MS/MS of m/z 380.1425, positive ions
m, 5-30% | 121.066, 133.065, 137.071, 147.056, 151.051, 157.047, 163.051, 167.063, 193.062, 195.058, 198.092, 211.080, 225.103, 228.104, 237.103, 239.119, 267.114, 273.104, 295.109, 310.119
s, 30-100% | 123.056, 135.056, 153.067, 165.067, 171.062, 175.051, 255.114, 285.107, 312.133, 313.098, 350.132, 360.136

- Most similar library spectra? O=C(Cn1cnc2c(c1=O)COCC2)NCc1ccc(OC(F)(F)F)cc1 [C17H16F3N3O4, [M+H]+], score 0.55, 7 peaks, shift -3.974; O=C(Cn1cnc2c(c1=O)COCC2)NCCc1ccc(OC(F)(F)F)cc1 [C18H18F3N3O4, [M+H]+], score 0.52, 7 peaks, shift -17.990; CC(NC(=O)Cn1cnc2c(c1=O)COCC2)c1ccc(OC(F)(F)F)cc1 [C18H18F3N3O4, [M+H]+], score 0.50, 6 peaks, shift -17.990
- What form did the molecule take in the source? [M+H]+
- From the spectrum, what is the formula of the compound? C18H19F2N3O4
- Note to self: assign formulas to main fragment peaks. 360.136 C18H19FN3O4+, 350.132 C17H18F2N3O3+, 313.098 C17H14FN2O3+, 312.133 C17H18N3O3+, 310.119 C17H16N3O3+, 171.062 C9H9F2O+, 157.047 C8H7F2O+, 147.056 C8H7N2O+
- Which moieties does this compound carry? amide; benzene ring; pyrimidine
- Give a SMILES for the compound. O=C(Cn1cnc2c(c1=O)COCC2)NCCc1ccc(OC(F)F)cc1
- MS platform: Bruker timsTOF Pro 2
- Collision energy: 40 eV
- Collision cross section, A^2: 178.4
